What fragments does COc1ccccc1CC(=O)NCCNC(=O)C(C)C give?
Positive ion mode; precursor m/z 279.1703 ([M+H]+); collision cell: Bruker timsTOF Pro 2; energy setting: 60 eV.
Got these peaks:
<pre>
121.066 : 0.09 C8H9O+
114.092 : 0.15 C6H12NO+
93.071 : 0.02 C7H9+
91.055 : 1.00 C7H7+
</pre>
CCS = 168.3
